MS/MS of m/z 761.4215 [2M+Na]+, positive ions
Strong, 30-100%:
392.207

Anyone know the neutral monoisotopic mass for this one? 369.2165
Which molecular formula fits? C20H27N5O2
MS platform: Bruker timsTOF Pro 2
CE: 40 eV
Collision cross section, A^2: 224.5
